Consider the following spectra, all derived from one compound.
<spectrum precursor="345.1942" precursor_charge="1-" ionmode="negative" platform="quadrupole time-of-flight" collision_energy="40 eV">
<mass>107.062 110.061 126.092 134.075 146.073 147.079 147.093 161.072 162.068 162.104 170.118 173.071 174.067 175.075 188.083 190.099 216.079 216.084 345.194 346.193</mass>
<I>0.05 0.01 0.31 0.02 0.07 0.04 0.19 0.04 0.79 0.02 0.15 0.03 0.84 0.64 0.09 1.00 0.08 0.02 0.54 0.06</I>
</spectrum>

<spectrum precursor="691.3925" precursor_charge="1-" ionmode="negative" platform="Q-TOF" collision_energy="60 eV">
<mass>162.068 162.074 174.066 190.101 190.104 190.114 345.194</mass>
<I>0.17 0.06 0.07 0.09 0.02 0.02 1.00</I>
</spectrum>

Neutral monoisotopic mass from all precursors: 346.2015 from 345.1942 as [M-H]-, 346.1999 from 691.3925 as [2M-H]-.
- Identify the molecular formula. C18H26N4O3
- Fragmentation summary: from the [2M-H]- precursor, 345.194 C18H25N4O3-; 190.101 C10H12N3O-; 174.066 C9H8N3O-; 162.068 C8H8N3O-
- SMILES: Cc1nc2cc(O)nn2c(C)c1CCC(=O)NC1CC(C)OC(C)C1
